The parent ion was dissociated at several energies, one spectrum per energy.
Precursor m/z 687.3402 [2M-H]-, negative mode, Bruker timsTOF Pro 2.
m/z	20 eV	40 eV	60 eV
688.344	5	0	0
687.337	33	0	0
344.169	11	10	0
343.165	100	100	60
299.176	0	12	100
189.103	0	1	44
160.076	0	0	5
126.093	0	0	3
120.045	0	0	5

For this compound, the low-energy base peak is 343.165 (C19H23N2O4-) and the high-energy base peak is 299.176 (C18H23N2O2-).
Question: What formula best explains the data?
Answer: C19H24N2O4
Question: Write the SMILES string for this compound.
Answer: O=C(O)c1cccc(C(=O)NC2CCN(C(=O)C3CCCCC3)C2)c1
